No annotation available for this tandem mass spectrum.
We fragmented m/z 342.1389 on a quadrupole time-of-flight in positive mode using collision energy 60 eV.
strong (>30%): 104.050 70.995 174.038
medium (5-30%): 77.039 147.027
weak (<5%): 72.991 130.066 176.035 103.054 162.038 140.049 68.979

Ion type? [M+H]+. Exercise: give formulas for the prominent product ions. 174.038 C10H8NS+, 77.039 C6H5+. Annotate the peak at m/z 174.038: C10H8NS+. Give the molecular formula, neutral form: C17H19N5OS. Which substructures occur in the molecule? tertiary amine; benzene ring; morpholine; thiazole. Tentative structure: c1ccc(-c2nc(CN3CCOC(Cn4cncn4)C3)cs2)cc1.
